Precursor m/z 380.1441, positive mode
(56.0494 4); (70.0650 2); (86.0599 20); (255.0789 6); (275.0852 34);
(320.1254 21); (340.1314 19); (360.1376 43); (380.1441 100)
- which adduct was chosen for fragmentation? [M+H]+
- Composition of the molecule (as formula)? C16H16F3N7O
- Give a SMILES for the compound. N#Cc1cnc(Nc2cc(NCC3CNCCO3)c(C(F)(F)F)cn2)cn1
- MS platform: Orbitrap ID-X
- Which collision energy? NCE 20
